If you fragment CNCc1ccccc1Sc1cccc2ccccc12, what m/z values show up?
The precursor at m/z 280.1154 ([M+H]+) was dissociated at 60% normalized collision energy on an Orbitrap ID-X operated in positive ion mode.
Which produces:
#mz	Abundance	assignment
115.054	402
121.010	76	C7H5S+
147.026	37
171.026	129
184.034	29
203.086	23
215.086	766
216.094	394
234.050	155	C16H10S+
247.058	999	C17H11S+
